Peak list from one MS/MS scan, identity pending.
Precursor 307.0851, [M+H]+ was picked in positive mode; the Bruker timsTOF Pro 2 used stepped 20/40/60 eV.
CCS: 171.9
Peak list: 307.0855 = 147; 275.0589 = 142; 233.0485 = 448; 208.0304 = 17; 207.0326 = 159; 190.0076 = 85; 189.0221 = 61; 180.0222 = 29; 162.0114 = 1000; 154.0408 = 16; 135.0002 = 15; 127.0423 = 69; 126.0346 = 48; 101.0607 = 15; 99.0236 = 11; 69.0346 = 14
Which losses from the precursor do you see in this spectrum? CH4O (methanol) to 275.0589; C3H6O2 (C3H6O2 (methyl acetate or propionic acid)) to 233.0485
What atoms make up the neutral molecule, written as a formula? C15H15ClN2O3
What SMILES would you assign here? COC(=O)CC(C)NC(=O)c1ccc2ccc(Cl)cc2n1
